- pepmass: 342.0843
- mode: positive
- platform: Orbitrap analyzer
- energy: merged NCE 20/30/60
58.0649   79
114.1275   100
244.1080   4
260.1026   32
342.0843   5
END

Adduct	[M+Na]+
Formula	C9H23NO7P2
Fragments	260.1026 C9H20NNaO4P+, 114.1275 C7H16N+, 58.0649 C3H8N+
Name	Ibandronic Acid
Smiles	CCCCCN(C)CCC(O)(P(=O)(O)O)P(=O)(O)O
